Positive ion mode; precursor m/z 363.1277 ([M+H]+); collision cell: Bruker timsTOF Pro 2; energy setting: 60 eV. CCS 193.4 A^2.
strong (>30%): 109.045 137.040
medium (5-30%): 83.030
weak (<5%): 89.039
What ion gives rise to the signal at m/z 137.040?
C8H6FO+
Which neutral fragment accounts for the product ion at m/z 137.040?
C11H15ClN2O
Are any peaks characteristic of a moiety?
109.045 = fluorobenzyl
Give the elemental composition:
C19H20ClFN2O2
What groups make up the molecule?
amide, tertiary amine, benzene ring, morpholine, aryl fluoride, aryl chloride
What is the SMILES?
Cc1cc(C(=O)Nc2ccc(CN3CCOCC3)c(Cl)c2)ccc1F
